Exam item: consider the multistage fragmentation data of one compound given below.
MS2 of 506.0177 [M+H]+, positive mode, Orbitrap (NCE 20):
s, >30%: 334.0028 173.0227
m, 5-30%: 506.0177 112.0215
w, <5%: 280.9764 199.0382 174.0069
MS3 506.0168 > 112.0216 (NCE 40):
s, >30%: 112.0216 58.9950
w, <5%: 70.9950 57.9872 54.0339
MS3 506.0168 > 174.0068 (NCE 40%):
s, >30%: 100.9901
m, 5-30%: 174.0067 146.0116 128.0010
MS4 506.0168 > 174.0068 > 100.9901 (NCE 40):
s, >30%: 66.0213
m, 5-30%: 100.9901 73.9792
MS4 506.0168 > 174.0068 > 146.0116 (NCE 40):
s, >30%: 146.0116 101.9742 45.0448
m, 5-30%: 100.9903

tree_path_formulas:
C17H13Cl2F3N7O2S+ -(C12H7Cl2F3N6O2)-> C5H6NS+
{"formula": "C17H12Cl2F3N7O2S", "smiles": "c1(C(F)(F)F)cc(NC(=O)c2cnc(C(C)NC(=O)c3ncnc(N)c3Cl)s2)ncc1Cl"}
